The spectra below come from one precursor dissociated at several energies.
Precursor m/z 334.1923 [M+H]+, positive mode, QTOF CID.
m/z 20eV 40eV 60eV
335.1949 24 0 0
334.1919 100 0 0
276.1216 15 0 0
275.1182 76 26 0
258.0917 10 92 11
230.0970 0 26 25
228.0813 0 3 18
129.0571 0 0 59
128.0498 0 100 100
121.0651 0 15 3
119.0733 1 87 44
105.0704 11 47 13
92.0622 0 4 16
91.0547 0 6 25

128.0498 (C9H6N+) becomes the base peak at high energy, while 334.1919 (C21H24N3O+) holds that role at low energy.
1. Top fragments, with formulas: 275.1182 C18H15N2O+; 258.0917 C18H12NO+; 129.0571 C9H7N+; 128.0498 C9H6N+; 119.0733 C8H9N+; 105.0704 C8H9+; 92.0622 C7H8+; 91.0547 C7H7+
2. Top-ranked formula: C21H23N3O
3. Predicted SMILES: c1(CNC(=O)c2nccc3ccccc23)cccc(CN(C)CC)c1
